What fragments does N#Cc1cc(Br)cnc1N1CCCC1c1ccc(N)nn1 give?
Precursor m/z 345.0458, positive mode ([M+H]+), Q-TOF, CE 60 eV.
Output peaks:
strong (>30%): 133.0638 [C7H7N3+]
medium (5-30%): 148.0871 [C8H10N3+] 146.0716 [C8H8N3+] 131.0609 [C8H7N2+] 104.0499 [C7H6N+] 77.0383 155.9448 [C5H3BrN+] 106.0527 [C6H6N2+] 94.0651 121.0766 [C7H9N2+] 182.9559 [C6H4BrN2+] 180.9400 [C6H2BrN2+] 80.0489 136.0869 [C7H10N3+]
CCS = 171.9
